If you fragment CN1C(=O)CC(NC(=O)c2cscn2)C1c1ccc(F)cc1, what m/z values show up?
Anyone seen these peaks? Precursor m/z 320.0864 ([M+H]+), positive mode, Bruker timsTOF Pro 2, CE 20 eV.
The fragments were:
# >30%
192.0826 [C11H11FNO+],289.0447 [C14H10FN2O2S+]
# 5-30%
111.9858,261.0498 [C13H10FN2OS+],320.0878 [C15H15FN3O2S+]
# <5%
263.0672 [C13H12FN2OS+]
